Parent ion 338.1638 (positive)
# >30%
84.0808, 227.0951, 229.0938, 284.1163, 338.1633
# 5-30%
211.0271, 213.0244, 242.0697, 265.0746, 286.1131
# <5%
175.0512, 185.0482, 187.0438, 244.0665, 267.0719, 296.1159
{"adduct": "[M+H]+", "neutral_mass": "337.1557", "candidate_formulas": "C17H24ClN3O2 (+2.4 ppm), C16H29Cl2NO2 (-3.0 ppm), C10H18F3N9O (-6.3 ppm); 39 CHNOPSFCl formulas within 10 ppm", "formula": "C17H24ClN3O2", "fragments": "284.1163 C13H19ClN3O2+; 227.0951 C11H16ClN2O+; 84.0808 C5H10N+", "groups": "amide; secondary amine; benzene ring; aryl chloride", "smiles": "CC(C)N(C)C(=O)c1ccc(Cl)c(NC(=O)CNCC2CC2)c1", "instrument": "Bruker timsTOF Pro 2", "collision_energy": "20 eV", "ccs": "185.7"}
